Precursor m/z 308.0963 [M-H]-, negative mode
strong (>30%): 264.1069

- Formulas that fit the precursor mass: C15H19NO4S (+0.3 ppm), C8H16FN7O3S (+5.3 ppm), C11H18F2N3O3P (-5.8 ppm); 41 CHNOPSFCl formulas within 10 ppm
- Neutral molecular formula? C15H19NO4S
- Assign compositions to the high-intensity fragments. 264.1069 C14H18NO2S-
- What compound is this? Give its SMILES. COC1CC(N(C)C(=O)c2ccc(C(=O)O)s2)C12CCC2
- So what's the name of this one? 5-({3-methoxyspiro[3.3]heptan-1-yl}(methyl)carbamoyl)thiophene-2-carboxylic acid
- MS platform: Bruker timsTOF Pro 2
- Energy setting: 20 eV
- Collision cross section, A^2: 191.9
